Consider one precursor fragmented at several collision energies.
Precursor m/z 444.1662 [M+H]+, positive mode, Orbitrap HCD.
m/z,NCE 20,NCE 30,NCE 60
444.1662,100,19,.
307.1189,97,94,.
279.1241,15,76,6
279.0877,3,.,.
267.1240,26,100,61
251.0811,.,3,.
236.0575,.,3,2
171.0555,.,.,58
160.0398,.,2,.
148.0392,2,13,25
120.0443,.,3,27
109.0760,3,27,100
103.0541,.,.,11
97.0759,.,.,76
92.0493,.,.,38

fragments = 307.1189 C17H15N4O2+, 279.1241 C16H15N4O+, 267.1240 C15H15N4O+, 171.0555 C10H7N2O+, 148.0392 C8H6NO2+, 120.0443 C7H6NO+, 97.0759 C5H9N2+, 92.0493 C6H6N+
formula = C24H21N5O4
smiles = Cc1cc(C)n(-c2nc(-c3ccccc3)cc(=O)n2CC(=O)Nc2ccc3c(c2)OCO3)n1
